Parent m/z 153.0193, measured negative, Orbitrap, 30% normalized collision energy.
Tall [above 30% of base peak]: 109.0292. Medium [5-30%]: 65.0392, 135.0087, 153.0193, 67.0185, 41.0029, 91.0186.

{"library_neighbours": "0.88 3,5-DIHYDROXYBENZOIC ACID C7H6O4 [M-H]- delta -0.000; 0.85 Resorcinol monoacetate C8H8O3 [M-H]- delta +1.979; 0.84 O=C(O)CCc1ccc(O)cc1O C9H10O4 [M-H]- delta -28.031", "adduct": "[M-H]-", "candidate_formulas": "C7H6O4 (-0.2 ppm), C5H8F2OS (+1.2 ppm)", "formula": "C7H6O4", "precursor_ion": "C7H5O4-", "fragments": "135.0087 C7H3O3-, 109.0292 C6H5O2-, 91.0186 C6H3O-, 65.0392 C5H5-", "class": "Benzenoids > Benzene and substituted derivatives > Benzoic acids and derivatives", "smiles": "OC(=O)c1c(O)cccc1O", "name": "2,6-DIHYDROXYBENZOIC ACID", "reported_from": "Olea europaea"}
